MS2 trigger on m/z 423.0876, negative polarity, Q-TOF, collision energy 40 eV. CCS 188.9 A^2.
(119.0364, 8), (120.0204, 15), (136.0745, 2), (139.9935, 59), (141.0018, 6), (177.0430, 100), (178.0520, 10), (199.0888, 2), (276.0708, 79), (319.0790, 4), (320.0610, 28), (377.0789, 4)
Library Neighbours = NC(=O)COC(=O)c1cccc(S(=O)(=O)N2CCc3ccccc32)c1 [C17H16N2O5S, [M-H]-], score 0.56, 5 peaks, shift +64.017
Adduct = [M+HCOO]-
Neutral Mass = 378.0886
Candidate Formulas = C17H18N2O6S (+2.2 ppm), C16H19N4O3PS (-5.7 ppm), C17H16ClF5N2 (-7.5 ppm), C13H20ClFN6S2 (+8.1 ppm), C11H14F3N8O2P (-9.4 ppm); 163 CHNOPSFCl formulas within 10 ppm
Formula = C17H18N2O6S
Fragments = 320.0610 C15H14NO5S-; 276.0708 C14H14NO3S-; 177.0430 C9H7NO3-; 139.9935 C6H4O2S-; 120.0204 C7H4O2-
Rdbe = 10
Name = carbamoylmethyl 4-[(2-methoxyphenyl)(methyl)sulfamoyl]benzoate
Smiles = COc1ccccc1N(C)S(=O)(=O)c1ccc(C(=O)OCC(N)=O)cc1
